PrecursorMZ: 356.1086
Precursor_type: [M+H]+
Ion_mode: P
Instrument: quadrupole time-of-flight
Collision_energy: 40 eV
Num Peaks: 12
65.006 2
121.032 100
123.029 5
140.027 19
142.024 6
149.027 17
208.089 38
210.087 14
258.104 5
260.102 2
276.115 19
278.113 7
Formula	C17H22ClNO3S
Smiles	CS(=O)(=O)CCCC(=O)N1CC2(CCCC2)c2cccc(Cl)c21
